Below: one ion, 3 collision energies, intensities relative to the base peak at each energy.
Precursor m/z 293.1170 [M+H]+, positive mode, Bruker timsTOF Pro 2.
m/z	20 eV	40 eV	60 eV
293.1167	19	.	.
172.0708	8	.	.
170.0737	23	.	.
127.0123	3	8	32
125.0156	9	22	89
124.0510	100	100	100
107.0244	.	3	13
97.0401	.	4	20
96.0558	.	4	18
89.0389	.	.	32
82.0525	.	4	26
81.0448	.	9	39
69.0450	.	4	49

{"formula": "C14H17ClN4O", "smiles": "CCN(Cc1cccc(Cl)c1)C(=O)Nc1cnn(C)c1", "name": "1-[(3-chlorophenyl)methyl]-1-ethyl-3-(1-methyl-1H-pyrazol-4-yl)urea"}
